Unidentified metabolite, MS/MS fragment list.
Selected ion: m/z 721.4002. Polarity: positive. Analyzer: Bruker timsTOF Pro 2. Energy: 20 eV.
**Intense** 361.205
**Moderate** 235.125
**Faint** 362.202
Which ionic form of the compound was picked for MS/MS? [2M+H]+. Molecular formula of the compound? C19H25FN4O2. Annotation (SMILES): c1cc(C)c(F)cc1C(=O)N1CCN(Cc2nc(CC(C)C)no2)CC1.
